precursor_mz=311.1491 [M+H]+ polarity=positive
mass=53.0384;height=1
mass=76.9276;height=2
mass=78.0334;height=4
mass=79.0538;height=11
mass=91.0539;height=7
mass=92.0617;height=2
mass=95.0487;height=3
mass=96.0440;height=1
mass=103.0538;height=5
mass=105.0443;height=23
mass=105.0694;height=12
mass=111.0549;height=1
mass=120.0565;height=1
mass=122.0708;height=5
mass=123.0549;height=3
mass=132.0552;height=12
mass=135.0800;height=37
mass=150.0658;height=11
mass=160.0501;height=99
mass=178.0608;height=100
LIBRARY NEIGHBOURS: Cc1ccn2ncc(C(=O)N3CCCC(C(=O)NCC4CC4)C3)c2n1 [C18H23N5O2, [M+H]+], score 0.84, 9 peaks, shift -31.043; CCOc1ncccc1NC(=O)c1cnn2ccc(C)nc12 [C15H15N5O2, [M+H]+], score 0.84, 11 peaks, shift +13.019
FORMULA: C17H18N4O2
DIAGNOSTIC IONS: 91.0539 = benzyl/tropylium
SMILES: COc1cc(C)cc(CNC(=O)c2cnn3ccc(C)nc23)c1
INSTRUMENT: Orbitrap ID-X
COLLISION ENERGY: 60% (normalized)
